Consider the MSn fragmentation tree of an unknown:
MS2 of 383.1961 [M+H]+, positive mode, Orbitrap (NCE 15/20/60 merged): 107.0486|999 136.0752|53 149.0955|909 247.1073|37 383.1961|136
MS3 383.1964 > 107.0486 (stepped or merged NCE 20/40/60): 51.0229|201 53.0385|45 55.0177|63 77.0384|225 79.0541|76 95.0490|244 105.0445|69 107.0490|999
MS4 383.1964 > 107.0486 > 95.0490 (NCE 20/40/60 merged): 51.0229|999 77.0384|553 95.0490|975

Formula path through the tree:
C22H27N2O4+ -(C15H20N2O3)-> C7H7O+ -(C)-> C6H7O+
Q: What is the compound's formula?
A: C22H26N2O4
Q: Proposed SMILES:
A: CCCOc1ccc(CNC(=O)C2CC(=O)N(c3ccc(OC)cc3)C2)cc1
